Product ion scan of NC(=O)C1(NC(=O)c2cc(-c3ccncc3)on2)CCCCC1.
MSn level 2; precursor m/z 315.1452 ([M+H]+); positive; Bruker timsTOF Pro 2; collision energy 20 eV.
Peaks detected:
147.0560 : 100 C8H7N2O+
270.1246 : 6 C15H16N3O2+
315.1458 : 96 C16H19N4O3+
